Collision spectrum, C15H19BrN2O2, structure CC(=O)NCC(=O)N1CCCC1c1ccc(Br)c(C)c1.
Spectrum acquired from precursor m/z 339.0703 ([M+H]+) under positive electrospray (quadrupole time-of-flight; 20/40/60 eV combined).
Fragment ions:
m/e: 100.0397 127.0546 128.0624 129.0701 143.0861 144.0936 182.9807 223.0119 240.0383 297.0598 339.0708
Height: 6 4 19 72 40 78 3 37 100 25 6
ion: [C4H6NO2+] - [C10H8+] [C10H9+] [C11H11+] [C11H12+] [C8H8Br+] [C11H12Br+] [C11H15BrN+] [C13H18BrN2O+] [C15H20BrN2O2+]
CCS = 169.2
